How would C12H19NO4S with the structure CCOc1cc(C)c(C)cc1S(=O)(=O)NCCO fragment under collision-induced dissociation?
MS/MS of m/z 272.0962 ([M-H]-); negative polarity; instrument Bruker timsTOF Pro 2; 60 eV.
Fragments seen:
m/e: 63.9630 106.0419 121.0658 136.0517 182.0275
Intensity: 11 6 100 6 18
CCS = 164.2
